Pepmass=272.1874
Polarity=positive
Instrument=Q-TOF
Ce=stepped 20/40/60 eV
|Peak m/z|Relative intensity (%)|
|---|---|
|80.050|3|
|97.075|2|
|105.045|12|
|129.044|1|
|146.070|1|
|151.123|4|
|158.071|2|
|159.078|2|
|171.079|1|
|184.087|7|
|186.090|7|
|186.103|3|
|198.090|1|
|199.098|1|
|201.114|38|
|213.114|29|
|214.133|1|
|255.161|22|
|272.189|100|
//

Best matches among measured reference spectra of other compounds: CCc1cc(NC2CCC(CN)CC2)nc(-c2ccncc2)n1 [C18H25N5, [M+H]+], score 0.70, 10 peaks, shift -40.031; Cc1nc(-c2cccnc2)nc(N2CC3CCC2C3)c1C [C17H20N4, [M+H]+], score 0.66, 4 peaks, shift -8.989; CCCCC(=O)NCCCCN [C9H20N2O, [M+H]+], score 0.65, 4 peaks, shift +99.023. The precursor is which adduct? [M+H]+. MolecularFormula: C15H21N5. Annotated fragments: 255.161 C15H19N4+; 213.114 C12H13N4+; 201.114 C11H13N4+; 186.090 C10H10N4+; 105.045 C6H5N2+. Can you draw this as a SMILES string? CCc1cc(NCC(C)CN)nc(-c2ccncc2)n1.
